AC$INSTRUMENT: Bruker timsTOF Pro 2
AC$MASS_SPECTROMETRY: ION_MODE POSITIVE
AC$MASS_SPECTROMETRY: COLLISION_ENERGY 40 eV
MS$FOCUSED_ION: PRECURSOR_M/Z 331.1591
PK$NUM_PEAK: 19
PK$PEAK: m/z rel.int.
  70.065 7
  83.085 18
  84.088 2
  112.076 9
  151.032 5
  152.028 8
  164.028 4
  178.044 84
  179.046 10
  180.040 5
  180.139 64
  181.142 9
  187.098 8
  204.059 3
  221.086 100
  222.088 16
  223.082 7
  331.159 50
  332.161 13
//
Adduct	[M+H]+
Candidate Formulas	C17H22N4OS (+1.2 ppm), C15H24FN2O3P (+2.9 ppm), C17H19FN4O2 (+7.9 ppm); 47 CHNOPSFCl formulas within 10 ppm
Formula	C17H22N4OS
Groups	amide; pyridine; piperazine; thiazole
Smiles	c1ccc2nc(N3CCN(C(=O)CC4CCCC4)CC3)sc2n1
Name	2-cyclopentyl-1-(4-{[1,3]thiazolo[5,4-b]pyridin-2-yl}piperazin-1-yl)ethan-1-one
